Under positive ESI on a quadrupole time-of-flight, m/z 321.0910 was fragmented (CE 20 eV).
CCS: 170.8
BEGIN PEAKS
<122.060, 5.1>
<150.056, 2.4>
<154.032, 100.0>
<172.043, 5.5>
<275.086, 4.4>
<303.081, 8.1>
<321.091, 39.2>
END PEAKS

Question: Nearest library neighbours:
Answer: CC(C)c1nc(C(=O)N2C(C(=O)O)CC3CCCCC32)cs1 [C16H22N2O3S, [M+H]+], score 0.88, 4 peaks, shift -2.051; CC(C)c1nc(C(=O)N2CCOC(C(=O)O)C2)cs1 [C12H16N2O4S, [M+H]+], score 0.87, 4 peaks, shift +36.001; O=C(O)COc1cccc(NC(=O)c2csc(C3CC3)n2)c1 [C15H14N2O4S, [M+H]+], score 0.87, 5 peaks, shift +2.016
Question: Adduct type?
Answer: [M+H]+
Question: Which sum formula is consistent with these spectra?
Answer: C15H16N2O4S
Question: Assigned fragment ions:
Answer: 303.081 C15H15N2O3S+; 154.032 C7H8NOS+; 122.060 C7H8NO+
Question: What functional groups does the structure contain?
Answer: carboxylic acid, amide, benzene ring, thiazole
Question: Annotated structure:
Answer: CC(C)c1nc(C(=O)Nc2cccc(OCC(=O)O)c2)cs1
